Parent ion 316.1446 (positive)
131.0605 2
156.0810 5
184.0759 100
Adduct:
[M+H]+
Neutral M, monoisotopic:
315.1372
Based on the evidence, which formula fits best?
C20H17N3O
Give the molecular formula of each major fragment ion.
184.0759 C12H10NO+, 156.0810 C11H10N+
Functional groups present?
amide; benzene ring; pyridine; indole
What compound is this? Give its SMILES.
O=C(CCc1ccc2ccccc2n1)Nc1cccc2cc[nH]c12
MS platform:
Orbitrap ID-X
CE:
30% (normalized)
